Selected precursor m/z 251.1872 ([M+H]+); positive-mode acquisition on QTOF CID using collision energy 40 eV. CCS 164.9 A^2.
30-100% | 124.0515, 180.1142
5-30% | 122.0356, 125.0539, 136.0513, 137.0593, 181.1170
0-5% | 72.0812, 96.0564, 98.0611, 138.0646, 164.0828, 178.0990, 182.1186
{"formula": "C13H22N4O", "smiles": "CC(C)Cc1cc(NC(=O)N2CCCC2)n(C)n1"}
